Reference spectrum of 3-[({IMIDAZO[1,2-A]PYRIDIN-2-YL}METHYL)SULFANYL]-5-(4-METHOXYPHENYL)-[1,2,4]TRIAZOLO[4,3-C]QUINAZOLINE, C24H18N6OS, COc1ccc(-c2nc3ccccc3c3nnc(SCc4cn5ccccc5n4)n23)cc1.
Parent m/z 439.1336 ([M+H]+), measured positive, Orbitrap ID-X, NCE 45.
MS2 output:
major	131.0599 [C8H7N2+]
moderate	132.0677 [C8H8N2+] 163.0320 [C8H7N2S+]
minor	105.0444
